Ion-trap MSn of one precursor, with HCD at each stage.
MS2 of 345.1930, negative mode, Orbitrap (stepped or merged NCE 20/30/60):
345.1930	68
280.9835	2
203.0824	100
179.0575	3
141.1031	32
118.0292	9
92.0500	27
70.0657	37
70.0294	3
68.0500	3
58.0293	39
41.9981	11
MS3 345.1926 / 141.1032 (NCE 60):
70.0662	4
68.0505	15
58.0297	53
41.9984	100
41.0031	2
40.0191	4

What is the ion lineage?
C18H25N4O3-, minus C11H12N2O2 gives C7H13N2O-
- How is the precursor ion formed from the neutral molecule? [M-H]-
- Formula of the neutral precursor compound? C18H26N4O3
- Canonical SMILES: CC(=O)N1CCCN(C(=O)Nc2ccc(C(=O)NC(C)C)cc2)CC1
